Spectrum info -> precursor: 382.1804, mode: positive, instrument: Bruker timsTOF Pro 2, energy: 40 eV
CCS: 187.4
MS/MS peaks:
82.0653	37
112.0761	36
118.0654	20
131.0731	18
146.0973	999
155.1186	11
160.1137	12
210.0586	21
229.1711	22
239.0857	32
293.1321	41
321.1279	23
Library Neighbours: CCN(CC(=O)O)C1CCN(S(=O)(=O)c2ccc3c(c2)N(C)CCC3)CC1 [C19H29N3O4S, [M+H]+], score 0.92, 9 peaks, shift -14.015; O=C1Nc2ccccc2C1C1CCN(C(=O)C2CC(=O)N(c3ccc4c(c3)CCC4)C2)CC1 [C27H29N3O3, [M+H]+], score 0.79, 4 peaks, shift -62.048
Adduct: [M+H]+
Formula: C18H27N3O4S
Fragments: 293.1321 C15H21N2O2S+; 239.0857 C11H15N2O2S+; 146.0973 C10H12N+; 112.0761 C6H10NO+; 82.0653 C5H8N+
Rdbe: 7
Smiles: CN1CCCc2ccc(S(=O)(=O)N3CCC(C(=O)NCCO)CC3)cc21
